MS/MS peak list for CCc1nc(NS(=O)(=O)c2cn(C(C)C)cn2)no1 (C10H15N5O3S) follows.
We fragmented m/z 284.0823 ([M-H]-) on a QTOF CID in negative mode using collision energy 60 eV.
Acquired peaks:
strong (>30%): 109.078
medium (5-30%): 67.031 106.029
weak (<5%): 63.962 93.046 109.041
